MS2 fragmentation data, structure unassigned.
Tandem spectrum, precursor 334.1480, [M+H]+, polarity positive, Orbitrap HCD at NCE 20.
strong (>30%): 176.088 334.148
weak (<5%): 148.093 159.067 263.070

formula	C16H17F2N5O
smiles	FC(F)CN1CCC(c2nc(-c3ccn4cncc4c3)no2)CC1
name	1-(2,2-difluoroethyl)-4-(3-{imidazo[1,5-a]pyridin-7-yl}-1,2,4-oxadiazol-5-yl)piperidine
